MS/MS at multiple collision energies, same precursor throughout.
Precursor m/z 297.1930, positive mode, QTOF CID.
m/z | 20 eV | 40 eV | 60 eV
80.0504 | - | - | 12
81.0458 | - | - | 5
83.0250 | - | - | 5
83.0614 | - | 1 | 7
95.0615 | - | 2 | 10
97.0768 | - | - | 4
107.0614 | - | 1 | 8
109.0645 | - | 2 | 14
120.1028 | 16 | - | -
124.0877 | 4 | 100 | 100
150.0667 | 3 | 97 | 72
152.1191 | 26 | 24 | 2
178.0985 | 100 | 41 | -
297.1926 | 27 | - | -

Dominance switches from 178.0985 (C9H12N3O+) to 124.0877 (C6H10N3+) across the collision energy range.
{"adduct": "[M+H]+", "fragments": "178.0985 C9H12N3O+; 152.1191 C8H14N3+; 150.0667 C7H8N3O+; 124.0877 C6H10N3+; 120.1028 C5H14NO2+; 95.0615 C5H7N2+; 80.0504 C5H6N+", "formula": "C14H24N4O3", "smiles": "COCCC(CO)NC(=O)Nc1cc(C2CCC2)nn1C", "name": "1-(3-cyclobutyl-1-methyl-1H-pyrazol-5-yl)-3-(1-hydroxy-4-methoxybutan-2-yl)urea"}
